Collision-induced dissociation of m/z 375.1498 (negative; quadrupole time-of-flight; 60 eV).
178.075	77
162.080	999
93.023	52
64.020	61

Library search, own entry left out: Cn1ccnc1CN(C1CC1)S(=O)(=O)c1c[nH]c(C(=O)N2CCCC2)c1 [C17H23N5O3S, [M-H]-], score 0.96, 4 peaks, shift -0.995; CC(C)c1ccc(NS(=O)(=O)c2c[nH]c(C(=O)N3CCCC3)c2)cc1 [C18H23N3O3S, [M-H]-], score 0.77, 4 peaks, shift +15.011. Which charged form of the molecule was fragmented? [M-H]-. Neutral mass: 376.1569. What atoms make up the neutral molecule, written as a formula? C18H24N4O3S. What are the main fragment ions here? 162.080 C9H10N2O-; 64.020 C4H2N-. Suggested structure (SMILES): c1(C(=O)N2CCCC2)cc(S(=O)(=O)N(Cc2ccccn2)C(C)C)c[nH]1.
